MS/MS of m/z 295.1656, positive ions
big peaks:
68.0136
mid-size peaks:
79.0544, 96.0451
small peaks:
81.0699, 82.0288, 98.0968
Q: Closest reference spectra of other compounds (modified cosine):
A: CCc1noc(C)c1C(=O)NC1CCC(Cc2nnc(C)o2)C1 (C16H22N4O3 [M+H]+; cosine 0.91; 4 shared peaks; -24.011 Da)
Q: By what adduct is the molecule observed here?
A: [M+H]+
Q: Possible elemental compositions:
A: C15H22N2O4 (+1.2 ppm), C10H23ClN6O2 (+4.2 ppm), C14H27ClO4 (-5.0 ppm), C16H23FN2S (+5.9 ppm), C15H23ClN4 (-9.5 ppm); 21 CHNOPSFCl formulas within 10 ppm
Q: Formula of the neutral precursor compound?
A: C15H22N2O4
Q: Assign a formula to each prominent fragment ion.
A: 98.0968 C6H12N+; 96.0451 C5H6NO+; 81.0699 C6H9+; 79.0544 C6H7+; 68.0136 C3H2NO+
Q: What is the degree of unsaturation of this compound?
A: 6
Q: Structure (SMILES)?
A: CCc1noc(C)c1C(=O)NC1(C(=O)OC)CCCCC1
Q: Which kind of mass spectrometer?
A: Bruker timsTOF Pro 2
Q: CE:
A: 60 eV
Q: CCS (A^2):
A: 166.2
